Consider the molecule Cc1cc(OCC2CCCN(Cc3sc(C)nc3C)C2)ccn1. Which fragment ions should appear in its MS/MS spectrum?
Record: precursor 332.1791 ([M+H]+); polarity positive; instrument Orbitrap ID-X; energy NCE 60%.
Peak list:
> 126.0367 100
> 98.0960 32
> 85.0102 10
> 44.0493 2
